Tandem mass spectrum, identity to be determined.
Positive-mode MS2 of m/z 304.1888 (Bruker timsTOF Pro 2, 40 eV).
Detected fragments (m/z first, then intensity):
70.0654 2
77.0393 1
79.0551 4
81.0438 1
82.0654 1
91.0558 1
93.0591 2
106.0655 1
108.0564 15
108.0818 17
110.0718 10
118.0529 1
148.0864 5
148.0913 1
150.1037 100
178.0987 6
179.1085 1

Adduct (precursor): [M+H]+
MolecularFormula: C14H21N7O
Report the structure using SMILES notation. c1c(CNCC)nnn1C1CCCN(c2cnn(C)c2)C1=O
